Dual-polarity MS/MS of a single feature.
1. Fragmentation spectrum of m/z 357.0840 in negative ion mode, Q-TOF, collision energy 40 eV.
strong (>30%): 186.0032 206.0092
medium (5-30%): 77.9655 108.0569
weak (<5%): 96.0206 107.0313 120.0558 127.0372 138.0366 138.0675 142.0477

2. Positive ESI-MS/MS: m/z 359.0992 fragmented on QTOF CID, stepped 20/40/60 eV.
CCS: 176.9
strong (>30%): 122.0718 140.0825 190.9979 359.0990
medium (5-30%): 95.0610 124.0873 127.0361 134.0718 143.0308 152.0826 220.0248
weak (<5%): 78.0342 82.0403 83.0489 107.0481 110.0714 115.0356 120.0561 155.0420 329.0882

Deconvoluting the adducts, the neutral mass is 358.0913 from 357.0840 as [M-H]-, 358.0919 from 359.0992 as [M+H]+.
- Which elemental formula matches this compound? C14H16F2N4O3S
- Fragment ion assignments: from the [M+H]+ precursor, 220.0248 C8H8F2NO2S+, 190.9979 C7H5F2O2S+, 127.0361 C7H5F2+, 124.0873 C6H10N3+, 122.0718 C6H8N3+
- 2D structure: Cc1cc(S(=O)(=O)NCC2CCOC2c2ncn[nH]2)c(F)cc1F
- Which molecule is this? 2,4-difluoro-5-methyl-N-{[(2S,3S)-2-(1H-1,2,4-triazol-5-yl)oxolan-3-yl]methyl}benzene-1-sulfonamide
